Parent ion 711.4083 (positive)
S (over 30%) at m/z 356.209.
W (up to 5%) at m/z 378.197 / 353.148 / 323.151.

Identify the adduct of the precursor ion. [2M+H]+. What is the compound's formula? C19H25N5O2. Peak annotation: 356.209 C19H26N5O2+. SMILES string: CCc1ccccc1C(=O)N1CCC(N(C)Cc2cc(=O)[nH]c(N)n2)C1. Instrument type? Bruker timsTOF Pro 2. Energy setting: 20 eV. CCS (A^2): 257.4.
